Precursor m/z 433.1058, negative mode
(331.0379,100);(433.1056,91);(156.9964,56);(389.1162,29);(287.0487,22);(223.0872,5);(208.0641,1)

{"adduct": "[M-H]-", "neutral_mass": "434.1148", "candidate_formulas": "C13H25ClFN4O7P (-0.6 ppm), C14H25Cl2FN4O6 (-1.0 ppm), C20H22N2O7S (-3.9 ppm), C19H22F4N2OS2 (+4.9 ppm); 137 CHNOPSFCl formulas within 5 ppm", "formula": "C20H22N2O7S", "rdbe": "11", "groups": "carboxylic acid, ester, amide, aniline nitrogen, sulfonamide, benzene ring", "name": "Sivelestat", "smiles": "CC(C)(C)C(=O)Oc1ccc(S(=O)(=O)Nc2ccccc2C(=O)NCC(=O)O)cc1", "instrument": "Orbitrap ID-X", "collision_energy": "20% (normalized)"}
